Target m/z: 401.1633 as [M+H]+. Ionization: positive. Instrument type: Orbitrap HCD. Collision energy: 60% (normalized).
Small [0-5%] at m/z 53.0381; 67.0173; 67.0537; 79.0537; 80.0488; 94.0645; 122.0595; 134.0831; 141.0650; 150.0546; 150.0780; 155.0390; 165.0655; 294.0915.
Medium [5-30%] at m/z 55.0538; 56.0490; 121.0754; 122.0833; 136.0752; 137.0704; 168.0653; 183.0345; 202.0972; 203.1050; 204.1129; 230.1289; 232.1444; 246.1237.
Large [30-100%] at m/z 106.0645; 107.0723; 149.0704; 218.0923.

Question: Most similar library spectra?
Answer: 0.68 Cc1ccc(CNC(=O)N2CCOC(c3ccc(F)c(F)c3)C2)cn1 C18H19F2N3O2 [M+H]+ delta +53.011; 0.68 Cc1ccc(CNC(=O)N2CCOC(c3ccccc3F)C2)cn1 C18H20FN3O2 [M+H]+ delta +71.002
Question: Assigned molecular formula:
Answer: C20H24N4O3S
Question: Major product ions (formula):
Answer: 203.1050 C11H13N3O+, 107.0723 C7H9N+, 106.0645 C7H8N+
Question: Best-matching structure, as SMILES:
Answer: n1oc(-c2c(S(=O)(=O)Nc3ccc(C)cc3)c(C)n(C)c2C)nc1C1CCC1
